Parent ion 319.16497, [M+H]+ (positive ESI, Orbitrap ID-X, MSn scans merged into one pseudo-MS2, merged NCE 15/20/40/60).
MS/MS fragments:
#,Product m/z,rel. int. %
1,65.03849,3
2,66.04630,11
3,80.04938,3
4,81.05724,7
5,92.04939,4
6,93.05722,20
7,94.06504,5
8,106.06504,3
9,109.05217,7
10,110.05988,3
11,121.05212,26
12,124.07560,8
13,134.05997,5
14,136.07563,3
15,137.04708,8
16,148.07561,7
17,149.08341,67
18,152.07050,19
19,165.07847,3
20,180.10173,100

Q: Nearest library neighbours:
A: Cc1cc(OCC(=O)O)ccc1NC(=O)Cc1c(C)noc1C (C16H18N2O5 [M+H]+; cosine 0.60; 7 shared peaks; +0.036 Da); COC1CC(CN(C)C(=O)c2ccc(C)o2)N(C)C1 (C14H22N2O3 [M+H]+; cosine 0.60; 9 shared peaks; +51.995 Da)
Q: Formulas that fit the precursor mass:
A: C17H22N2O4 (-0.8 ppm), C10H19FN8O3 (+4.0 ppm), C7H24Cl2N10 (+4.5 ppm); 19 CHNOPSFCl formulas within 5 ppm
Q: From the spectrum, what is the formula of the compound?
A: C17H22N2O4
Q: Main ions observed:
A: 180.10173 C10H14NO2+; 152.07050 C8H10NO2+; 149.08341 C9H11NO+; 121.05212 C7H7NO+; 93.05722 C6H7N+
Q: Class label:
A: Aminophenyl ethers
Q: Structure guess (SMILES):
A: COc1cc(N)ccc1OCCCOc1ccc(N)cc1OC
Q: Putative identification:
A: 4-[3-(4-amino-2-methoxyphenoxy)propoxy]-3-methoxyaniline
